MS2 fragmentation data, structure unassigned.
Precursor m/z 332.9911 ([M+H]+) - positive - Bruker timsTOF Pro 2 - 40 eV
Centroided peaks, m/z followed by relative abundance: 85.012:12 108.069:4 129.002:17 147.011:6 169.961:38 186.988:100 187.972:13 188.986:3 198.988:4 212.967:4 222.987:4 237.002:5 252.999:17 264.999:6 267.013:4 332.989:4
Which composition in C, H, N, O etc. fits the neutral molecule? C11H13BrN2O3S
Deduced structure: c1(Br)cnc(NC(=O)C2CCS(=O)(=O)C2)cc1C
What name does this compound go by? N-(5-bromo-4-methylpyridin-2-yl)-1,1-dioxo-1lambda6-thiolane-3-carboxamide
